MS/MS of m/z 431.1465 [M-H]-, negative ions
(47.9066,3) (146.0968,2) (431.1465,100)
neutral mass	432.1541
formula	C22H28N2O3S2
smiles	CCc1ccc(C(C)NS(=O)(=O)c2cc3c(s2)CCN(C(=O)C2CCC2)C3)cc1
name	5-CYCLOBUTANECARBONYL-N-[1-(4-ETHYLPHENYL)ETHYL]-4H,5H,6H,7H-THIENO[3,2-C]PYRIDINE-2-SULFONAMIDE
instrument	Orbitrap ID-X
collision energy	NCE 20
